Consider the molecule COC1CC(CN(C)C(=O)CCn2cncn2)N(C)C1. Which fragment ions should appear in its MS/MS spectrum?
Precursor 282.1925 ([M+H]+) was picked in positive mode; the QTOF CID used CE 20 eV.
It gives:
abundant (> 30 %)	213.160 [C11H21N2O2+]	282.193 [C13H24N5O2+]
less abundant (5–30 %)	128.107 [C7H14NO+]	181.134 [C10H17N2O+]
low abundance (≤ 5 %)	96.081 [C6H10N+]
